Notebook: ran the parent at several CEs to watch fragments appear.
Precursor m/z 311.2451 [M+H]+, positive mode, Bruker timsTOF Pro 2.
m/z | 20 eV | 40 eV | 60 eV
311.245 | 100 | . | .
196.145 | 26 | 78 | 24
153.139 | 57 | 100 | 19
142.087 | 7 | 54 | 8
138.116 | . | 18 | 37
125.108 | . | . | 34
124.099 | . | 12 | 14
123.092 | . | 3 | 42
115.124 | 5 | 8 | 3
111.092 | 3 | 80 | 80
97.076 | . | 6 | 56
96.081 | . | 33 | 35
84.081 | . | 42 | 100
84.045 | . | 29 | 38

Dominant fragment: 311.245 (C16H31N4O2+) at low energy, 84.081 (C5H10N+) at high energy.
Formula	C16H30N4O2
Smiles	N1(C2CN(C(=O)N3CC(C)OC(C)C3)C2)CCN(CC)CC1
